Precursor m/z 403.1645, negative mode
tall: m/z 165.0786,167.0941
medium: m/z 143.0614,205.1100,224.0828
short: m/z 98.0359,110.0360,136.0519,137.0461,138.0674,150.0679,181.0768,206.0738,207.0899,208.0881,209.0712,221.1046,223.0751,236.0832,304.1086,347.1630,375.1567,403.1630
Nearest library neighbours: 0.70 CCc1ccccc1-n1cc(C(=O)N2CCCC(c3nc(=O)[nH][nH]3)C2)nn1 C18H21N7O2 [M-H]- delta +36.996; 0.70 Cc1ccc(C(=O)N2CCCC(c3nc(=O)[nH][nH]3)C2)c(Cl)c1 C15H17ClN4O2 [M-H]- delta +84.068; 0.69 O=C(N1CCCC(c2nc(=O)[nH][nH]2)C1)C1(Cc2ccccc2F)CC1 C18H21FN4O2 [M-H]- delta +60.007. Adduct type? [M-H]-. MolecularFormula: C20H20N8O2. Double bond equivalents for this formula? 15. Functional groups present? amide, benzene ring, pyridine, piperidine. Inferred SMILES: Cc1c(C(=O)N2CCCC(c3nc(=O)[nH][nH]3)C2)nnn1-c1cccc2cccnc12. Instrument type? Bruker timsTOF Pro 2. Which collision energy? 40 eV. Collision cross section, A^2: 194.9.
